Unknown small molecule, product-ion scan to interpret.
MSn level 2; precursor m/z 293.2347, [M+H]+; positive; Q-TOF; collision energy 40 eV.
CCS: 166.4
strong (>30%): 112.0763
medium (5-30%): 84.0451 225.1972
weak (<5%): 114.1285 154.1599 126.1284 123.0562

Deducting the [M+H]+ adduct from the precursor gives 293.2347 - 1.0073 = 292.2274 Da.
The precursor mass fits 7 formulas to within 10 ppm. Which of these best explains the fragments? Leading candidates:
C13H29FN4O2 -0.1 ppm, 6%
C14H33N2O2P -1.9 ppm, 6%
C16H28N4O +3.8 ppm, 100%
C13H32N4OS -7.7 ppm, 6%
C16H28N4O (+3.8 ppm, RDBE 5) gives the best fit to the product ions.
Proposed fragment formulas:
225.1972 C13H25N2O+, loss of C3H4N2
114.1285 C7H16N+, loss of C9H13N3O
112.0763 C6H10NO+, loss of C10H19N3
84.0451 C4H6NO+, loss of C12H23N3
Taken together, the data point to CC1CC(C)CN(CCCNC(=O)CCn2cccn2)C1 (C16H28N4O).
